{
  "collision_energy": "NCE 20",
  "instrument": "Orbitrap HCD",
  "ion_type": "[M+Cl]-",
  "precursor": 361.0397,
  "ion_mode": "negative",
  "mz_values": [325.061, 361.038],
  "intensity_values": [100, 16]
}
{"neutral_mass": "326.0701", "candidate_formulas": "C8H13F2N6O4P (-0.3 ppm), C10H19N2O6PS (+0.5 ppm), C15H13F3N2OS (+0.7 ppm), C17H17ClF2S (-1.4 ppm), C7H17F3N4O3S2 (+2.7 ppm); 46 CHNOPSFCl formulas within 5 ppm", "formula": "C15H13F3N2OS", "rdbe": "9", "smiles": "O=C(NCC1(c2ccsc2)CC1)c1ccc(C(F)(F)F)nc1"}
